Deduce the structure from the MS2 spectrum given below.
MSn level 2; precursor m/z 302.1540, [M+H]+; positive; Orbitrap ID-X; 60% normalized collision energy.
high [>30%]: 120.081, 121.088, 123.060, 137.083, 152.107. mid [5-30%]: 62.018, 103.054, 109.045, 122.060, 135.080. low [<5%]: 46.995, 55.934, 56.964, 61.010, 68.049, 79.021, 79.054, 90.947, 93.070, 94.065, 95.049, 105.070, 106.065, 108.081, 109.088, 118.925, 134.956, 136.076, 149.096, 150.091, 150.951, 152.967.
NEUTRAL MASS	301.1478
PRECURSOR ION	C18H21FNO2+
FRAGMENTS	152.107 C9H14NO+; 137.083 C8H11NO+; 135.080 C9H11O+; 123.060 C8H8F+; 121.088 C8H11N+; 120.081 C8H10N+; 109.045 C7H6F+; 103.054 C8H7+
DIAGNOSTIC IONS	109.045 = fluorobenzyl
FORMULA	C18H20FNO2
RDBE	9
GROUPS	amide, methoxy, benzene ring, aryl fluoride
SMILES	COc1c(C)cc(NC(=O)CCc2ccccc2F)cc1C
NAME	3-(2-fluorophenyl)-N-(4-methoxy-3,5-dimethylphenyl)propanamide
